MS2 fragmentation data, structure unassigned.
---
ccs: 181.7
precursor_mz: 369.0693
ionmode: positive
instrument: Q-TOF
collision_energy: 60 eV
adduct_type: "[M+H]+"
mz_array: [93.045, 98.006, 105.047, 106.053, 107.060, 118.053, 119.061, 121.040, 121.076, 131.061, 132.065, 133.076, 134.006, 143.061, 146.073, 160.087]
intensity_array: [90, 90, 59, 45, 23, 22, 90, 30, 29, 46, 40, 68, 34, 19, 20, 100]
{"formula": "C14H16N4O4S2", "smiles": "Cc1nc(S(=O)(=O)N2CCN(c3cccc(C(=O)O)n3)CC2)cs1"}
